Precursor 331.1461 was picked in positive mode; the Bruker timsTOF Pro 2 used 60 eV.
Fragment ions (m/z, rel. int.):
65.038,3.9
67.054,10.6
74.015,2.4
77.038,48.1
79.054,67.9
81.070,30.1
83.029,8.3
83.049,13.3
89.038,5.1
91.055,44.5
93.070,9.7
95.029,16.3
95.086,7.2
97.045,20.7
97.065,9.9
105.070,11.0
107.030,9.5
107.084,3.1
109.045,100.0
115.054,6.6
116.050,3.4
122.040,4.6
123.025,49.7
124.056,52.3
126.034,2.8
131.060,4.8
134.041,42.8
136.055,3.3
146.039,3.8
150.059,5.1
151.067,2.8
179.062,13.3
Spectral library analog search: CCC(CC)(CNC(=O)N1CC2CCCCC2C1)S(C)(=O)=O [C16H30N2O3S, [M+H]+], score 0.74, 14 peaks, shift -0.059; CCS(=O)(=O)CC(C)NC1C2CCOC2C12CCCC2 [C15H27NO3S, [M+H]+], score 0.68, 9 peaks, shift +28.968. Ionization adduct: [M+H]+. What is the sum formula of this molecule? C18H19FN2O3. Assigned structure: O1CCC(C2CC2C(=O)Nc2cc(-c3ccccc3F)on2)CC1.
